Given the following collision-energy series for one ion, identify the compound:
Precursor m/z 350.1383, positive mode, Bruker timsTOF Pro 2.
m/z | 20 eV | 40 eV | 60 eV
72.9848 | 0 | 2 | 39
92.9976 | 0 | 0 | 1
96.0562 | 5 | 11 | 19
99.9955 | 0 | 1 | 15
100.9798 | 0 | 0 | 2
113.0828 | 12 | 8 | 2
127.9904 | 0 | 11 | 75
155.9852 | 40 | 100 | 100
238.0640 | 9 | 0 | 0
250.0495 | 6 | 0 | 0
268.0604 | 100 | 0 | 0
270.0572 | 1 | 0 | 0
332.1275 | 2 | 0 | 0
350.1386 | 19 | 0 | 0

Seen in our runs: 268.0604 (C10H11ClN5O2+) tops the low-energy scan, 155.9852 (C6H3ClNO2+) tops the high-energy scan.
What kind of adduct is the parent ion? [M+H]+. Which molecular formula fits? C16H20ClN5O2. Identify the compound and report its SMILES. Cn1cnc(CNC(=O)c2cnc(OC3CCCCC3)c(Cl)c2)n1.
